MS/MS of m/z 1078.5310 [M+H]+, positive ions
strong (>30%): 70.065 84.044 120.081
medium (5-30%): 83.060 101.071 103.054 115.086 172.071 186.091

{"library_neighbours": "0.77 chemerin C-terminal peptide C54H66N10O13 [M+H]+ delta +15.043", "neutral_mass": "1077.5243", "formula": "C50H71N13O14", "fragments": "120.081 C8H10N+; 103.054 C8H7+; 70.065 C4H8N+", "smiles": "CCC(C)C(NC(=O)C(Cc1ccccc1)NC(=O)C(CCC(N)=O)NC(=O)CNC(=O)C(CC(N)=O)NC(=O)C(CCC(N)=O)NC(=O)C1CCCN1C(=O)C(CCC(N)=O)NC(=O)C(N)Cc1ccccc1)C(=O)O", "name": "Nucleoprotein (396-404)", "instrument": "Orbitrap ID-X", "collision_energy": "60% (normalized)"}
